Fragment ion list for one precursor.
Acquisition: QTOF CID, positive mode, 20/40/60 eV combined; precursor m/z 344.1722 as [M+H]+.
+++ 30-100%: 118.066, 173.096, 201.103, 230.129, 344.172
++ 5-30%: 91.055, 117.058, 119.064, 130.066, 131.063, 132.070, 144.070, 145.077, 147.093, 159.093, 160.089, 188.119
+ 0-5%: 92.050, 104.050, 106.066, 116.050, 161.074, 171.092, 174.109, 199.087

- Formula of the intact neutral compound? C17H21N5O3
- Give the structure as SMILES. o1nc(COC)nc1CNC1CC(=O)N(C2CC2)C1c1cccnc1
